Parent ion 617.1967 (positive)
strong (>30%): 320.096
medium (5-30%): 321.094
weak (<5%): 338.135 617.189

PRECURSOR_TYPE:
[2M+Na]+
Neutral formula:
C15H15N5S
Ion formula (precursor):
C30H30N10NaS2+
MS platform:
Bruker timsTOF Pro 2
Energy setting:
20 eV
Collision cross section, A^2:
260.7
